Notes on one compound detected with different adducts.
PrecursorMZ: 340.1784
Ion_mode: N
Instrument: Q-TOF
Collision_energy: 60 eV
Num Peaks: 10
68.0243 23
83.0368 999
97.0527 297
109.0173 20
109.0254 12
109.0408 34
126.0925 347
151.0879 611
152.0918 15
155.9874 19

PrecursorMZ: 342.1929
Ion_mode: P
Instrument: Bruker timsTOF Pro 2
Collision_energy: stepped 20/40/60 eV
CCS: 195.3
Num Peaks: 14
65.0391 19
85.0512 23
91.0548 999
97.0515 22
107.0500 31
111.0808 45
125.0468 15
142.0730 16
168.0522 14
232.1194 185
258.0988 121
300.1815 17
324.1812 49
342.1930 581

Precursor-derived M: 341.1857 from 340.1784 as [M-H]-; 341.1856 from 342.1929 as [M+H]+.
Question: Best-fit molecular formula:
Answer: C18H23N5O2
Question: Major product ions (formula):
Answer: from the [M+H]+ precursor, 324.1812 C18H22N5O+, 258.0988 C12H12N5O2+, 232.1194 C11H14N5O+, 111.0808 C7H11O+, 91.0548 C7H7+
Question: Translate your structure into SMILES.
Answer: CC(CC(=O)Nc1ncn(CC(=O)NCc2ccccc2)n1)C1CC1
